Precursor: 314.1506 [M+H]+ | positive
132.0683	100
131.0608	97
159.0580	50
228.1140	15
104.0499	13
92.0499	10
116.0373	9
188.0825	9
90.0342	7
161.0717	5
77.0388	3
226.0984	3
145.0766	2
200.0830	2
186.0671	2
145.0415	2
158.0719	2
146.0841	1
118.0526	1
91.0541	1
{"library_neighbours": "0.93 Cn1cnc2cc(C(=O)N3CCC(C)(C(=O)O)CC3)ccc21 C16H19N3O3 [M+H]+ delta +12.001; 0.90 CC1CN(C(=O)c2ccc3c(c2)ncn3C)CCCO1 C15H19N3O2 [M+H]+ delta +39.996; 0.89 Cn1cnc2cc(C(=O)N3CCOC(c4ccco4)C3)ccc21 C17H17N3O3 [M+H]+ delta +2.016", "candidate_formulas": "C10H25ClN5O2P (-0.4 ppm), C17H19N3O3 (+2.2 ppm), C12H25FNO5P (-6.8 ppm), C10H24N3O6P (+9.7 ppm); 35 CHNOPSFCl formulas within 10 ppm", "formula": "C17H19N3O3", "fragments": "228.1140 C13H14N3O+, 188.0825 C10H10N3O+, 132.0683 C8H8N2+, 131.0608 C8H7N2+, 116.0373 C7H4N2+, 104.0499 C7H6N+, 92.0499 C6H6N+, 90.0342 C6H4N+", "name": "rac-(3R,4R)-4-cyclopropyl-1-(1-methyl-1H-1,3-benzodiazole-5-carbonyl)pyrrolidine-3-carboxylic acid", "smiles": "Cn1cnc2cc(C(=O)N3CC(C(=O)O)C(C4CC4)C3)ccc21", "instrument": "Bruker timsTOF Pro 2", "collision_energy": "60 eV", "ccs": "182.1"}
